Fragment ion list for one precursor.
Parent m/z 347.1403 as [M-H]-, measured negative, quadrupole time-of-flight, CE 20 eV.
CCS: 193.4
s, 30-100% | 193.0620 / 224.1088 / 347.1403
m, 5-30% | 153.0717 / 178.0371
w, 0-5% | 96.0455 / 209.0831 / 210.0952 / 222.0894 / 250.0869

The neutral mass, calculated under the [M-H]- assumption, is 347.1403 + 1.0073 = 348.1476 Da.
Considering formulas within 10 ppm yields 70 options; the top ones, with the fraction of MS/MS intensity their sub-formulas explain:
C21H20N2O3 +0.5 ppm, 98%
C14H20N8OS -1.4 ppm, 100%
C11H18F2N8O3 +1.7 ppm, 100%
Parsimony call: C21H20N2O3 (+0.5 ppm, RDBE 13) beats C14H20N8OS, which covers the fragments equally but needs more heteroatom kinds.
What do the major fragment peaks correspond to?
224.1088 C15H14NO-, loss of C6H5NO2
209.0831 C14H11NO-, loss of C7H8NO2
193.0620 C9H9N2O3-, loss of C12H10
178.0371 C8H6N2O3-, loss of C13H13
153.0717 C12H9-, loss of C9H10N2O3
Substructure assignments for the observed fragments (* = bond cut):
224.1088 *CN(C)C(=O)c1ccc(-c2ccccc2)cc1
209.0831 *N(C)C(=O)c1ccc(-c2ccccc2)cc1
193.0620 *C(=O)N(C)CC(=O)NCc1ccco1
178.0371 *C(=O)N(*)CC(=O)NCc1ccco1
Verdict: CN(CC(=O)NCc1ccco1)C(=O)c1ccc(-c2ccccc2)cc1 (formula C21H20N2O3).
